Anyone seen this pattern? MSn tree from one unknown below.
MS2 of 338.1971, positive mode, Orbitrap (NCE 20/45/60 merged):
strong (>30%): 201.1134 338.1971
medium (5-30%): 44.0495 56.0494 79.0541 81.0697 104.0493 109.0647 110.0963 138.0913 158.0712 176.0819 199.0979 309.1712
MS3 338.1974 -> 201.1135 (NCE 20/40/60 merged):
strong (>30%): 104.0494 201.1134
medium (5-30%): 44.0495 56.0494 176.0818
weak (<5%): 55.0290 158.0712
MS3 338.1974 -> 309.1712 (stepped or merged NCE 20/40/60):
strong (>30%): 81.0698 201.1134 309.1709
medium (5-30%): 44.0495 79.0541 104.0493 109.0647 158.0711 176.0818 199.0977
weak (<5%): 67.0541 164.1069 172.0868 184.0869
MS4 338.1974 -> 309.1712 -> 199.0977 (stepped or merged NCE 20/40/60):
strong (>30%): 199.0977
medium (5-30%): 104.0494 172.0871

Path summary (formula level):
C19H24N5O+ -(C8H11NO)-> C11H13N4+
C19H24N5O+ -(CH3N)-> C18H21N4O+ -(C7H10O)-> C11H11N4+
{"adduct": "[M+H]+", "formula": "C19H23N5O", "smiles": "C1CC2(CCN1)CC2C(=O)N1CCn2c(nnc2-c2ccccc2)C1"}
